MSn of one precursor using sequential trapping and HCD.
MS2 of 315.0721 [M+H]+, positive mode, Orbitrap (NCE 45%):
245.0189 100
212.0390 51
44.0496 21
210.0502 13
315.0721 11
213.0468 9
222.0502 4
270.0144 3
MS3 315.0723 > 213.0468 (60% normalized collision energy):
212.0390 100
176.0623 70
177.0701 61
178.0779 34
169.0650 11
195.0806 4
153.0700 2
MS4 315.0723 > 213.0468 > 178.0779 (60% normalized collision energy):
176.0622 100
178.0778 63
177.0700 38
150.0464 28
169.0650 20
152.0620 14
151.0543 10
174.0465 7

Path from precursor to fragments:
C17H16ClN2S+ -(C3H6N2S)-> C14H10Cl+ -(Cl)-> C14H10+
Question: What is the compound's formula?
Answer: C17H15ClN2S
Question: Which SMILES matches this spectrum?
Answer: Clc1ccc2c(c1)C(C1=NCCN1)c1ccccc1CS2
